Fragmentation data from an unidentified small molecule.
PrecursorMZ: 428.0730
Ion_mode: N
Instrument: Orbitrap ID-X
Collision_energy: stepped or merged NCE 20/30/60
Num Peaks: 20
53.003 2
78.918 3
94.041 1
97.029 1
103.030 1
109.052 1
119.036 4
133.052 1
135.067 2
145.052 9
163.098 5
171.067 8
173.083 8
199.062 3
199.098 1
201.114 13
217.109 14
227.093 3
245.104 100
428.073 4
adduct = [M-H]-
formula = C19H20BrN5O2
smiles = O=C(Nc1cncnc1N1CCCC1)C1CC(=O)N(c2cccc(Br)c2)C1
